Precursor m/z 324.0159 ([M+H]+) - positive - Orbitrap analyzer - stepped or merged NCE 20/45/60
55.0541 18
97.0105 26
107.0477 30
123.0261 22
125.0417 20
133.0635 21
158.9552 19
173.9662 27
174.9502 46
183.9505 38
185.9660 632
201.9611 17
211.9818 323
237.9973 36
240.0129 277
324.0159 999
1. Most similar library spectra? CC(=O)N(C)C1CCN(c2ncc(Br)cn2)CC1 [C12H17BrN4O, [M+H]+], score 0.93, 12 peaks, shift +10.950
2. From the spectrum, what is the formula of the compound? C13H14BrN3S
3. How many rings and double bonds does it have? 8
4. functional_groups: piperidine, thiophene, pyrimidine, aryl bromide
5. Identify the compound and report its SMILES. c1nc(N2CCC(c3ccsc3)CC2)ncc1Br
